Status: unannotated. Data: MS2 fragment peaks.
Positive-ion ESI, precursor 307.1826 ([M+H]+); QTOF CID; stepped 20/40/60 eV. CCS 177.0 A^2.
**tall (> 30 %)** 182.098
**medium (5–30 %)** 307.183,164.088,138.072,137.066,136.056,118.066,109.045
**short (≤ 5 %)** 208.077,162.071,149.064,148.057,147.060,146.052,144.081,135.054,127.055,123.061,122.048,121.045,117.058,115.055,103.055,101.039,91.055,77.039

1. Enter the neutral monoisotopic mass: 306.1744
2. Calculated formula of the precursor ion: C17H24FN2O2+
3. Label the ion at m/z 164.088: C10H11FN+
4. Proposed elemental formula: C17H23FN2O2
5. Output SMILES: O=C(NCCC1CCC1)N1CCOC(c2cccc(F)c2)C1
